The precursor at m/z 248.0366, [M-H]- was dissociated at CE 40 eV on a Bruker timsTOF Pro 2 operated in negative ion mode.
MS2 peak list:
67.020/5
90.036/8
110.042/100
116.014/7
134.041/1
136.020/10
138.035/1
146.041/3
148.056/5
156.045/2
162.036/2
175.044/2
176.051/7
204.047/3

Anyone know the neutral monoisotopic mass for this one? 249.0437. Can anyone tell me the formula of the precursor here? C12H7FNO4-. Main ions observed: 176.051 C10H7FNO-; 136.020 C7H3FNO-; 116.014 C7H2NO-; 110.042 C6H5FN-. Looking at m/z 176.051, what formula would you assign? C10H7FNO-. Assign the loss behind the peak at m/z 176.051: C2O3. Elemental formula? C12H8FNO4. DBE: 9. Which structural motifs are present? carboxylic acid, amide, benzene ring, furan, aryl fluoride. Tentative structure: O=C(Nc1cc(F)ccc1C(=O)O)c1ccoc1. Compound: 4-fluoro-2-(furan-3-amido)benzoic acid.
